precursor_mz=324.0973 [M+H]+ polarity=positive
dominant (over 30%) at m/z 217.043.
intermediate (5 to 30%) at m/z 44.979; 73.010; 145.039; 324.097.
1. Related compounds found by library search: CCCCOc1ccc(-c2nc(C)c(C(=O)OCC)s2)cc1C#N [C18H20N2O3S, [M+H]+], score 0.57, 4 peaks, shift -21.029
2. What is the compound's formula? C15H15F2N3OS
3. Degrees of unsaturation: 9
4. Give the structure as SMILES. c1cc(NC(=O)N2CCC(F)(F)C2)ccc1-c1nc(C)cs1
5. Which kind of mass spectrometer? Orbitrap ID-X
6. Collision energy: stepped or merged NCE 20/30/60
